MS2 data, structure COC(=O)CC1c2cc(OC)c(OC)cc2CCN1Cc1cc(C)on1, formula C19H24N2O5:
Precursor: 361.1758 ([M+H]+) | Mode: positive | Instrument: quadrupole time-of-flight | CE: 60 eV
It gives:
m/z:190.087 rel:1000
m/z:96.044 rel:499
m/z:176.071 rel:362
m/z:271.108 rel:273
m/z:205.110 rel:163
m/z:174.062 rel:155
m/z:177.091 rel:148
m/z:161.084 rel:135
m/z:146.060 rel:113
m/z:175.069 rel:109
m/z:133.062 rel:106
m/z:121.065 rel:100
m/z:148.076 rel:98
m/z:160.076 rel:96
m/z:243.113 rel:95
m/z:189.079 rel:95
m/z:145.065 rel:90
m/z:162.090 rel:88
m/z:158.073 rel:84
m/z:147.068 rel:84
